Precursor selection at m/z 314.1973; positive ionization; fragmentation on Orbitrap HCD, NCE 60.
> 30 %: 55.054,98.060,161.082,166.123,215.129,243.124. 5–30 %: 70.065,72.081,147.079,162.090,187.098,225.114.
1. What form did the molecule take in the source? [M+H]+
2. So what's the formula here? C17H23N5O
3. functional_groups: amide, aniline nitrogen, pyridine, piperidine, pyrrolidine, pyrazole
4. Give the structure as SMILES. Cn1ncc2c(N3CCC(C(=O)N4CCCC4)CC3)ccnc21
